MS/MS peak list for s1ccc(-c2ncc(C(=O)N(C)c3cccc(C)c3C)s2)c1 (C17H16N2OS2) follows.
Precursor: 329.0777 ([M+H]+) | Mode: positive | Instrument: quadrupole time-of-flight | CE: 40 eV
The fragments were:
S, above 30% of base peak: [134.0971 [C9H12N+],162.0923 [C10H12NO+],329.0787 [C17H17N2OS2+]]
M, 5-30%: [105.0709 [C8H9+],126.9678,165.9788 [C7H4NS2+],166.9863 [C7H5NS2+],167.9941 [C7H6NS2+],187.0926,193.9735 [C8H4NOS2+]]
W, below 5%: [110.0067,121.0659]
CCS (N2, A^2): 176.6
